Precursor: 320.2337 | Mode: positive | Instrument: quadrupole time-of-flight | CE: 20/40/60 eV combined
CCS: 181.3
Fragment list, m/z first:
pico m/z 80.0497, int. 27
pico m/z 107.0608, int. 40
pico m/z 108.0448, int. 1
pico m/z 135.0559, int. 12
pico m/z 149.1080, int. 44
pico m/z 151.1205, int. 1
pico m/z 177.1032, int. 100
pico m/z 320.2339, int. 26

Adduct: [M+H]+
Formula: C18H29N3O2
Name: 5-cyclopropyl-N-[(6,6-dimethyloxan-2-yl)methyl]-1-propyl-1H-pyrazole-4-carboxamide
Smiles: CCCn1ncc(C(=O)NCC2CCCC(C)(C)O2)c1C1CC1
